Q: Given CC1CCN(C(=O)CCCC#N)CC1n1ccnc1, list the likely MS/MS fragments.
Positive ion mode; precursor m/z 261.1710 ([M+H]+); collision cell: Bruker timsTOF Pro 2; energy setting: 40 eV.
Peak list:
| m/z | rel. int. | ion |
|---|---|---|
| 69.046 | 6 | C3H5N2+ |
| 69.071 | 2 | C5H9+ |
| 79.055 | 3 | C6H7+ |
| 81.071 | 7 | C6H9+ |
| 96.045 | 4 | C5H6NO+ |
| 98.097 | 100 | C6H12N+ |
